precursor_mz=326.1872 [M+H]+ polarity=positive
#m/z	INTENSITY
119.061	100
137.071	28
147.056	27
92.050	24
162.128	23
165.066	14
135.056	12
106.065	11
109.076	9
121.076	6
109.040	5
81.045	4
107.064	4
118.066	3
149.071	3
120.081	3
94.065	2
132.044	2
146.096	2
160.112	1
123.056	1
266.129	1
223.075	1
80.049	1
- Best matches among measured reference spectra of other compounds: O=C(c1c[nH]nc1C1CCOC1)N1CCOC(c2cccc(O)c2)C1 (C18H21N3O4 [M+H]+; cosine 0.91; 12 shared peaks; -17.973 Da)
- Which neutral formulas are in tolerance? C13H29Cl2N5 (-0.2 ppm), C10H25FN7O2P (+2.4 ppm), C19H23N3O2 (+2.8 ppm), C14H24ClN7 (+5.4 ppm), C12H20FN9O (+7.5 ppm); 27 CHNOPSFCl formulas within 10 ppm
- Based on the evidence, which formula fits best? C19H23N3O2
- How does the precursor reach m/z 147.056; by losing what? C11H17NO
- SMILES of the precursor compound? c1ccc2c(c1)C(C(C)C)CN2C(=O)c1c[nH]nc1C1CCOC1
- Instrument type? Bruker timsTOF Pro 2
- Which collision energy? 40 eV
- Collision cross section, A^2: 177.7
